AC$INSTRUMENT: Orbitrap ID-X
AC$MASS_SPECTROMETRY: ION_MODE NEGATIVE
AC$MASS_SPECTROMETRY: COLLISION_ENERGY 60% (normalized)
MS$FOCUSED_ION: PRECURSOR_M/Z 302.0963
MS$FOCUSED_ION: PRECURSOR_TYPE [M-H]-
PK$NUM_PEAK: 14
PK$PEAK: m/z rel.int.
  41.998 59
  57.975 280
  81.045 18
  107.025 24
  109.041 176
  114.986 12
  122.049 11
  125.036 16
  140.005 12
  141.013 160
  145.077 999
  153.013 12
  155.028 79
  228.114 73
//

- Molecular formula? C15H17N3O2S
- Any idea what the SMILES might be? Cc1ccc(C)c(NC(=O)CSc2nc(=O)cc(C)[nH]2)c1
